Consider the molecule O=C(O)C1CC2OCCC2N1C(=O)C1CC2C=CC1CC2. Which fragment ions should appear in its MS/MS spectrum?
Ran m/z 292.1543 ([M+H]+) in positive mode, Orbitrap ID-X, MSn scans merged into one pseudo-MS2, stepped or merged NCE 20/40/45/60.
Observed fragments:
41.0386	34	C3H5+
51.0229	37	C4H3+
53.0386	22	C4H5+
65.0385	67	C5H5+
67.0541	38	C5H7+
77.0385	75	C6H5+
79.0540	999	C6H7+
91.0541	104	C7H7+
94.0650	219	C6H8N+
95.0490	138	C6H7O+
107.0853	673	C8H11+
112.0755	240	C6H10NO+
135.0803	76	C9H11O+
156.0653	25	C7H10NO3+
158.0811	231	C7H12NO3+
292.1544	629	C16H22NO4+
